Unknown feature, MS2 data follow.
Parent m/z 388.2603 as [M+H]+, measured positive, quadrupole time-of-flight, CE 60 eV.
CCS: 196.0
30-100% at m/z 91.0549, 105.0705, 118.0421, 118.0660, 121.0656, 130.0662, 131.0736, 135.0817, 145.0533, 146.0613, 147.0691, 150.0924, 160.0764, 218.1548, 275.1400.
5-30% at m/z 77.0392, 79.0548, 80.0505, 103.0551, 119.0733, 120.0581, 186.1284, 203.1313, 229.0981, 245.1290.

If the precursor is [M+H]+, then M = 388.2603 - 1.0073 = 387.2530 Da.
30 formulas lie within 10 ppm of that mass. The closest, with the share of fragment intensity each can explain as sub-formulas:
C22H33N3O3 +2.1 ppm, 100%
C27H33NO -8.2 ppm, 87%
C18H29N9O +9.1 ppm, 91%
Taking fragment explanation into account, C22H33N3O3 ranks highest (+2.1 ppm; RDBE 8).
Top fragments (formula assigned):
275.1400 C15H19N2O3+, loss of C7H15N
135.0817 C9H11O+, loss of C13H23N3O2
131.0736 C9H9N+, loss of C13H25N2O3
130.0662 C9H8N+, loss of C13H26N2O3
121.0656 C8H9O+, loss of C14H25N3O2
105.0705 C8H9+, loss of C14H25N3O3
91.0549 C7H7+, loss of C15H27N3O3; benzyl/tropylium
Structural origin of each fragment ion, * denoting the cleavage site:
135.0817 *CC(*)c1ccccc1OC
121.0656 *C(*)c1ccccc1OC
Solution: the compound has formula C22H33N3O3 and SMILES COc1ccccc1C(CNC(=O)C1(C2(O)CNC2)CCC1)N1CCCCC1.
